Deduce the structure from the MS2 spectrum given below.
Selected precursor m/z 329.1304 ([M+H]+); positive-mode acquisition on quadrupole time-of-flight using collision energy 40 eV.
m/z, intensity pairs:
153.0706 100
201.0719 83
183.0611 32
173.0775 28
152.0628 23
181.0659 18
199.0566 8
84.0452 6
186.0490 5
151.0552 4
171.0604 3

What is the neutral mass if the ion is [M+H]+? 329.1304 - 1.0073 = 328.1231 Da.
Of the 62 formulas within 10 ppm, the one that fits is C18H17FN2O3 (+2.4 ppm, RDBE 11).
The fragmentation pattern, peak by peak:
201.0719 C13H10FO+, loss of C5H8N2O2
199.0566 C13H8FO+, loss of C5H10N2O2
186.0490 C12H7FO+, loss of C6H11N2O2
183.0611 C13H8F+, loss of C5H10N2O3
173.0775 C12H10F+, loss of C6H8N2O3
171.0604 C12H8F+, loss of C6H10N2O3
84.0452 C4H6NO+, loss of C14H12FNO2
The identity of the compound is O=C1CCC(C(=O)NCc2ccccc2Oc2ccccc2F)N1, formula C18H17FN2O3.
Without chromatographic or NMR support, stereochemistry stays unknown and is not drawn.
